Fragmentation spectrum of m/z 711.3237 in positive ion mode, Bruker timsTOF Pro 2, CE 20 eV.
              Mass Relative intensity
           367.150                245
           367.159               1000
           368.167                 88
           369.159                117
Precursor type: [2M+Na]+
neutral_monoisotopic_mass: 344.1671
What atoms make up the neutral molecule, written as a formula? C18H24N4OS
Ion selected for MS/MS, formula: C36H48N8NaO2S2+
